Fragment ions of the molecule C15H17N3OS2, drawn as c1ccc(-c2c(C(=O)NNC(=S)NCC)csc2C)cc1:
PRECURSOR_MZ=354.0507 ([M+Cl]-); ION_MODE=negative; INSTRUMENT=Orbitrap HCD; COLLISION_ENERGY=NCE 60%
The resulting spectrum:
57.0092 [1.000] "CHN2O-"
57.9754 [0.722] "CNS-"
69.0456 [0.548]
71.9785 [0.837] "CN2S-"
82.9960 [0.243]
101.0178 [0.240] "C3H5N2S-"
173.0432 [0.715] "C11H9S-"
231.0601 [0.728] "C12H11N2OS-"
